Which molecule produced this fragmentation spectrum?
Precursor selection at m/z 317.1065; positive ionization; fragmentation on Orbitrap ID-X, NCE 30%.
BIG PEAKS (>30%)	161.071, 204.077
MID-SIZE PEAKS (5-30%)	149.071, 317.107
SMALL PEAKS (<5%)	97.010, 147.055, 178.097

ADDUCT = [M+H]+
FRAGMENTS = 204.077 C10H10N3O2+, 161.071 C9H9N2O+, 149.071 C8H9N2O+
FORMULA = C15H16N4O2S
SMILES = Cn1nccc1-c1ccc(CNC(=O)NCc2cccs2)o1
